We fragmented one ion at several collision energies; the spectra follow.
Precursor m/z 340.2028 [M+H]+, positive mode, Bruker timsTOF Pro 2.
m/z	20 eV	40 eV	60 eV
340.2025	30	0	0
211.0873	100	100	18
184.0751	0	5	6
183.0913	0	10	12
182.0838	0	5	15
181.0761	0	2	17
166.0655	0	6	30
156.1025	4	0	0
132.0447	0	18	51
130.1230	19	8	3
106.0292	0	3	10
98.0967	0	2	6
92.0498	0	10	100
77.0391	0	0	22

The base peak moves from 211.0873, C13H11N2O+, at the lowest energy to 92.0498, C6H6N+, at the highest.
Q: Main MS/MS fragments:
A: 211.0873 C13H11N2O+; 183.0913 C12H11N2+; 182.0838 C12H10N2+; 181.0761 C12H9N2+; 166.0655 C12H8N+; 132.0447 C8H6NO+; 130.1230 C7H16NO+; 92.0498 C6H6N+
Q: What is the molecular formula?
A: C20H25N3O2
Q: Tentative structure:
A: COCC1CCCN(C(=O)c2ccccc2NCc2cccnc2)C1
Q: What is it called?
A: 2-[3-(methoxymethyl)piperidine-1-carbonyl]-N-[(pyridin-3-yl)methyl]aniline
